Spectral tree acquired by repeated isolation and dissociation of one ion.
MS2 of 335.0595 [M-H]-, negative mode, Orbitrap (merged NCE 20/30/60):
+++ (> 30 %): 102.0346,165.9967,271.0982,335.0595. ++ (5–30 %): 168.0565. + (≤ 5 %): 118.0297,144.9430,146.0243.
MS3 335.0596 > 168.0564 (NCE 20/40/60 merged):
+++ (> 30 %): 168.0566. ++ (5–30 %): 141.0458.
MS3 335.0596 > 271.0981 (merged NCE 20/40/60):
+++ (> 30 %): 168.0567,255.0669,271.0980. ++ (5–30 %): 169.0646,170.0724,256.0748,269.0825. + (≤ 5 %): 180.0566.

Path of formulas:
C17H11N4O2S- -(C7H5NO2S)-> C10H6N3-
Q: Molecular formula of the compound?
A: C17H12N4O2S
Q: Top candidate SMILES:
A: c12c(C)ccc(NS(=O)(=O)c3cccc(C#N)c3)c1[nH]cc2C#N
